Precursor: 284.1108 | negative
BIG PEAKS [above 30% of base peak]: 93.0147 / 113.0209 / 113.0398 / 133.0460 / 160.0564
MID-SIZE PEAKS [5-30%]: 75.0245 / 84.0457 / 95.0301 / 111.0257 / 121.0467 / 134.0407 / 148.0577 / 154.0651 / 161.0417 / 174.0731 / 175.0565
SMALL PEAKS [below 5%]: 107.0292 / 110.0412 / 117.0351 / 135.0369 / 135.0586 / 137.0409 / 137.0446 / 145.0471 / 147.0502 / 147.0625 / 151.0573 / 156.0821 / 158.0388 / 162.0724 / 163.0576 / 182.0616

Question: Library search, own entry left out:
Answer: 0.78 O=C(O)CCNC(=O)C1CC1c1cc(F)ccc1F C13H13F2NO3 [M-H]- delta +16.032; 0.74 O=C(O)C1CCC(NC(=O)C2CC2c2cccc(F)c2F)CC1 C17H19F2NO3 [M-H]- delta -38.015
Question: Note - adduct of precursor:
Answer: [M-H]-
Question: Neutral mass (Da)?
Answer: 285.1176
Question: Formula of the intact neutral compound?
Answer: C14H17F2NO3
Question: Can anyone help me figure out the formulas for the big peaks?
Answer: 160.0564 C10H7FN-, 133.0460 C9H6F-, 113.0398 C9H5-, 113.0209 C6H3F2-, 93.0147 C6H2F-
Question: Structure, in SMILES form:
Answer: CC(O)(CN1CCC(c2c(F)cccc2F)C1)C(=O)O
Question: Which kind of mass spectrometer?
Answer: Bruker timsTOF Pro 2
Question: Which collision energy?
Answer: 60 eV
Question: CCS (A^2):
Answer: 170.1
